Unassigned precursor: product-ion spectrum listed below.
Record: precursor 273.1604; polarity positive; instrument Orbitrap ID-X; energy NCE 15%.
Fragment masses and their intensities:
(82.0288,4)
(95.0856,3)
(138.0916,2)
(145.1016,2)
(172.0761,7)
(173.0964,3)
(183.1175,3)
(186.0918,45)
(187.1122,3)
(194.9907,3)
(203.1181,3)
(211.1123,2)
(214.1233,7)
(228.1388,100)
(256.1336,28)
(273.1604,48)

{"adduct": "[M+H-H2O]+", "formula": "C16H22N2O3", "smiles": "c1(CC=CC=CC=C(C)C(O)C(C)(C)C(N)=O)cnco1", "name": "Phthoxazolin"}
